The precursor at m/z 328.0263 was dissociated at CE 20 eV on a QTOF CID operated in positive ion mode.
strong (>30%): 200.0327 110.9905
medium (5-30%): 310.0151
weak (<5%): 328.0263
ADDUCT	[M+H]+
NEUTRAL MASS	327.0177
FORMULA	C14H8F3NO3S
GROUPS	ester; benzene ring; thiophene; trifluoromethyl
SMILES	c1cc(C(F)(F)F)cc2nc(COC(=O)c3ccsc3)oc12
